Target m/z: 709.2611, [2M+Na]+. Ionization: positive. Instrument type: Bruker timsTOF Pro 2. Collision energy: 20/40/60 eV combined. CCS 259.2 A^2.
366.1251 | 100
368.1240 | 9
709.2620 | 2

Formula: C18H21N3O2S
Rdbe: 10
